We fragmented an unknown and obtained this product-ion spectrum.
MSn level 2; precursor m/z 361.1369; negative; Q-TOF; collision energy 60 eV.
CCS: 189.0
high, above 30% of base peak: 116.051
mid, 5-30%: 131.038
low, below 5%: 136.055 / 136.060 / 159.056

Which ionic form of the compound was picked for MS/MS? [M-H]-
Suggest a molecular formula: C19H20F2N2O3
Annotation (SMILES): O=C(NCc1ccc(O)c(F)c1)C(c1ccccc1F)N1CCOCC1
